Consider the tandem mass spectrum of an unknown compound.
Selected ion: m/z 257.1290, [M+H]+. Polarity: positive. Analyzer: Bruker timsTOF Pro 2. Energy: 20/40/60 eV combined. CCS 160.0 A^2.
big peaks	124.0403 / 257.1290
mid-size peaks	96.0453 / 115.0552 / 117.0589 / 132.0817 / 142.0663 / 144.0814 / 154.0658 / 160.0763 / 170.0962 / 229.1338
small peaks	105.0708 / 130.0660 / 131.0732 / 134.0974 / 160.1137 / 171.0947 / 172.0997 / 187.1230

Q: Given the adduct [M+H]+, what is the neutral mass? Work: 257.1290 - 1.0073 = 256.1217 Da.
The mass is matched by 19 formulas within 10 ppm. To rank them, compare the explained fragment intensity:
C15H16N2O2 +2.1 ppm, 100%
C8H13FN8O +8.2 ppm, 100%
C6H18FN6O2P +1.7 ppm, 69%
Equal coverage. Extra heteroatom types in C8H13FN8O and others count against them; C15H16N2O2 stands (+2.1 ppm, RDBE 9).
Breaking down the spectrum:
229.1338 C14H17N2O+, loss of carbon monoxide (CO)
160.0763 C10H10NO+, loss of C5H7NO
142.0663 C10H8N+, loss of C5H9NO2
132.0817 C9H10N+, loss of C6H7NO2
124.0403 C6H6NO2+, loss of C9H11N
117.0589 C8H7N+, loss of C7H10NO2
96.0453 C5H6NO+, loss of C10H11NO
Hence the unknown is Cc1nc(C)c(C(=O)N2CCc3c(C)cccc32)o1, corresponding to C15H16N2O2.
